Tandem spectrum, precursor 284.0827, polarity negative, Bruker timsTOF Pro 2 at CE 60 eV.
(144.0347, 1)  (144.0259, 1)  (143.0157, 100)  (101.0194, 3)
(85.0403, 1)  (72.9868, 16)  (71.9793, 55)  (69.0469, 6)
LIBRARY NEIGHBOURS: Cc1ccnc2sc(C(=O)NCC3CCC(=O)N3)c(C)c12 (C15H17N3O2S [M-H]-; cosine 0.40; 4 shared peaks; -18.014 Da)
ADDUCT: [M-H]-
CANDIDATE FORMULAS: C10H15N5O3S (+1.5 ppm), C10H13ClFN7 (-1.8 ppm), C10H12FN5O4 (+9.3 ppm); 31 CHNOPSFCl formulas within 10 ppm
FORMULA: C10H15N5O3S
PRECURSOR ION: C10H14N5O3S-
FRAGMENTS: 143.0157 C6H7O2S-; 101.0194 C3H5N2S-; 69.0469 C3H5N2-
GROUPS: amide, imide, urea, thioether
SMILES: O=c1[nH]nc(SC(C)C(=O)N2CCNC2=O)n1CC
NAME: 4-ethyl-3-{[1-oxo-1-(2-oxoimidazolidin-1-yl)propan-2-yl]sulfanyl}-4,5-dihydro-1H-1,2,4-triazol-5-one
